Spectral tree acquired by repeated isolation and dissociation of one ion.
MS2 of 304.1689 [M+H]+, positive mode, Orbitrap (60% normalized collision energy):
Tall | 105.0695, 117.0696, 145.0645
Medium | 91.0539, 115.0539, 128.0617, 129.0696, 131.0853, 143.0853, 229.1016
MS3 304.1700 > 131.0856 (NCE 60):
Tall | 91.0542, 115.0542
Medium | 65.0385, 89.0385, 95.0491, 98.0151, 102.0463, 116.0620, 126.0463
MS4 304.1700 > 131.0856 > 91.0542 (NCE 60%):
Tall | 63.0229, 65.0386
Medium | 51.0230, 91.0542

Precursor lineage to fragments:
C21H22NO+ -(C11H11NO)-> C10H11+ -(C3H4)-> C7H7+
Formula: C21H21NO
Smiles: Cc1ccc(C=C2CNCC(=Cc3ccc(C)cc3)C2=O)cc1
Name: Ubiquitin Isopeptidase Inhibitor II, F6
